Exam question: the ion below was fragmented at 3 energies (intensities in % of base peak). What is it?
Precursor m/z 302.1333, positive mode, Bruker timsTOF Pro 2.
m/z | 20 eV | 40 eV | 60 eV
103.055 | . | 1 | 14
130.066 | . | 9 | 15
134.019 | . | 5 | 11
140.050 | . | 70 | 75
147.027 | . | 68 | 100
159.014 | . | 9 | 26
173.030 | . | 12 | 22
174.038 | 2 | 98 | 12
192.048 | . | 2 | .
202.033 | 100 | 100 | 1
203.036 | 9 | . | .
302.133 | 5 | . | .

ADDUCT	[M+H]+
FRAGMENTS	202.033 C11H8NOS+; 174.038 C10H8NS+; 173.030 C10H7NS+; 159.014 C9H5NS+
FORMULA	C16H19N3OS
SMILES	Cc1nc(-c2ccsc2)ccc1C(=O)N1CCN(C)CC1
